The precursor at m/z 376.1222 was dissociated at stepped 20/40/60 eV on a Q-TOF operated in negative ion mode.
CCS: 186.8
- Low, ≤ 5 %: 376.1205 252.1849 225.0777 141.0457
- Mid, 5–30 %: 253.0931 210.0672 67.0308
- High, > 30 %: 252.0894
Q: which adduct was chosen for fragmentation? [M-H]-. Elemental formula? C20H16FN5O2. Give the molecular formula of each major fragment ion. 252.0894 C13H10N5O-. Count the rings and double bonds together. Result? 15. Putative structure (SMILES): O=c1[nH]c(N2CCOc3cccc(F)c3C2)nc2c1cnn2-c1ccccc1.
